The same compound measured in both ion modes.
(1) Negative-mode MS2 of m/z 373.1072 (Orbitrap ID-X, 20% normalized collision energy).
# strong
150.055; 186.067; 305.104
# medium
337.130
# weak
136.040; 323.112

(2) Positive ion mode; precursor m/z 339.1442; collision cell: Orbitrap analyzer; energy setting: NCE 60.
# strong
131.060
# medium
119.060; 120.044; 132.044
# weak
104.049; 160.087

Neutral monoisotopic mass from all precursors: 338.1378 from 373.1072 as [M+Cl]-; 338.1369 from 339.1442 as [M+H]+.
1. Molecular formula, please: C18H18N4O3
2. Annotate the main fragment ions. from the [M+Cl]- precursor, 337.130 C18H17N4O3-, 305.104 C17H13N4O2-, 186.067 C10H8N3O-, 150.055 C8H8NO2-
3. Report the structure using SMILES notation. COC(=O)c1ccccc1NC(=O)CNCn1cnc2ccccc21
